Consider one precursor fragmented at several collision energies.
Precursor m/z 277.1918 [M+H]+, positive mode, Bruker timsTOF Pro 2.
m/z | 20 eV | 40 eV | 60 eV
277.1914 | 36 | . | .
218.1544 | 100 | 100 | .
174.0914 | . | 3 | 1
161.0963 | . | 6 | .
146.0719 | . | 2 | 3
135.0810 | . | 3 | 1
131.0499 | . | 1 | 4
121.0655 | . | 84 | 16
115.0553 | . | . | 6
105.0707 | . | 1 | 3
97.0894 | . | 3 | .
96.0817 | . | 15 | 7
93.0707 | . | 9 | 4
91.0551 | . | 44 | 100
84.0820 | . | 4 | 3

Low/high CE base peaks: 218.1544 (C14H20NO+) / 91.0551 (C7H7+).
{"fragments": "218.1544 C14H20NO+, 121.0655 C8H9O+, 96.0817 C6H10N+, 91.0551 C7H7+", "formula": "C16H24N2O2", "smiles": "COc1ccccc1CC1CCCN(CCC(N)=O)C1", "name": "3-{3-[(2-methoxyphenyl)methyl]piperidin-1-yl}propanamide"}
